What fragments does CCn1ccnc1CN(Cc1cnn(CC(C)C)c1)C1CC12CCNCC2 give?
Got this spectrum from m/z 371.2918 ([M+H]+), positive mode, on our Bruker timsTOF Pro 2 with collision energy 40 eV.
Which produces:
"mz","int [%]"
"81.0452","55"
"109.0762","16"
"137.1077","100"
"245.1773","4"
Ion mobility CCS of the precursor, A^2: 194.1
